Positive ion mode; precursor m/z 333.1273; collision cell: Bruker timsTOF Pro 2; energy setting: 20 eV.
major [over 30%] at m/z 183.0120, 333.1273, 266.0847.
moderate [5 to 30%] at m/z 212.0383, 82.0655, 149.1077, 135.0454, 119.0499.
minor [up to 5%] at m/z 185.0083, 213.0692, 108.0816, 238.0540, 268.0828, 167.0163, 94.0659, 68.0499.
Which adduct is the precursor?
[M+H]+
Which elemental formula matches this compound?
C17H20N2O3S
Predicted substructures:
sulfonamide; benzene ring; piperidine
Annotation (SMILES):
c1cc(S(=O)(=O)N2CCC(n3cccc3)CC2)cc2c1OCC2
Known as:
1-(2,3-dihydro-1-benzofuran-5-sulfonyl)-4-(1H-pyrrol-1-yl)piperidine
